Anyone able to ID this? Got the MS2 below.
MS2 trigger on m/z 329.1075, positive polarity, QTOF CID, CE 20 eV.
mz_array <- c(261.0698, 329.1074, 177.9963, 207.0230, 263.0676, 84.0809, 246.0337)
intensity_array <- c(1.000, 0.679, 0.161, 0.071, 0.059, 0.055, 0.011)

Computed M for [M+H]+: 329.1075 - 1.0073 = 328.1002
Accurate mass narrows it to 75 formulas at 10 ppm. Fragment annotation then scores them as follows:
C11H19F3N4S2 -0.3 ppm, 100%
C9H16N10S2 +0.4 ppm, 100%
C10H22Cl2N6S -0.4 ppm, 100%
C16H16N4O2S +2.5 ppm, 100%
C11H17ClN8S +5.1 ppm, 100%
In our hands C16H16N4O2S and C9H16N10S2 covered the product ions equally; we went with C16H16N4O2S (+2.5 ppm, RDBE 11).
The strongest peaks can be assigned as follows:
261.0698 C13H13N2O2S+, loss of C3H4N2
207.0230 C9H7N2O2S+, loss of C7H10N2
177.9963 C8H4NO2S+, loss of C8H13N3
84.0809 C5H10N+, loss of C11H7N3O2S; tetrahydropyridinium (piperidine type)
Possible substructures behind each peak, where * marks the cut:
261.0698 *C1CCCN(C(=O)c2csc(-c3ccco3)n2)C1
177.9963 *C(=O)c1csc(-c2ccco2)n1
84.0809 *C1CCCN(*)C1
The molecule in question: 1-[2-(furan-2-yl)-1,3-thiazole-4-carbonyl]-3-(1H-pyrazol-1-yl)piperidine (C16H16N4O2S), SMILES O=C(c1csc(-c2ccco2)n1)N1CCCC(n2cccn2)C1.
